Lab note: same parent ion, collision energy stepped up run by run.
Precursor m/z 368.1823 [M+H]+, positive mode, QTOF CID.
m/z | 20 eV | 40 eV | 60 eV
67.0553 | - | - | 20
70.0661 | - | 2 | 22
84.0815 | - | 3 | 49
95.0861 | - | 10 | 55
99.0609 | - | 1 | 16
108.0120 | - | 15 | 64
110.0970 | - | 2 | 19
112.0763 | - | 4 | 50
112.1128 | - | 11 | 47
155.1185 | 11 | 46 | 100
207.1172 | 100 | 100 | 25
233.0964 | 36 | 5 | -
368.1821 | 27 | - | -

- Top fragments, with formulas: 155.1185 C8H15N2O+; 112.1128 C7H14N+; 112.0763 C6H10NO+; 110.0970 C7H12N+; 108.0120 C2H6NO2S+; 99.0609 C6H8F+; 95.0861 C7H11+; 84.0815 C5H10N+
- Candidate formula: C15H27F2N3O3S
- Canonical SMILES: CS(=O)(=O)NCCC1CCCCN1C(=O)NC1CCC(F)(F)CC1
